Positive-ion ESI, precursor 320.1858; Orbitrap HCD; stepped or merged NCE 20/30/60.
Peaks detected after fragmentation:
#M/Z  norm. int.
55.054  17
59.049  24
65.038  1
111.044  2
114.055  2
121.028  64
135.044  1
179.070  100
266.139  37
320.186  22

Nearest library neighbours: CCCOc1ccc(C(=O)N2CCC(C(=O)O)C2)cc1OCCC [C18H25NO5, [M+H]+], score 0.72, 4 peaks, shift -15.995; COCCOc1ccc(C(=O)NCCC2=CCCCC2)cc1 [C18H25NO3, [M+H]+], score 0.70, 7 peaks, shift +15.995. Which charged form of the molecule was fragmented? [M+H]+. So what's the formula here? C18H25NO4. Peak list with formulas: 266.139 C14H20NO4+, 179.070 C10H11O3+, 121.028 C7H5O2+, 59.049 C3H7O+, 55.054 C4H7+. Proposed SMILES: COCCOc1ccc(C(=O)N2CCC(OCC3CC3)C2)cc1.
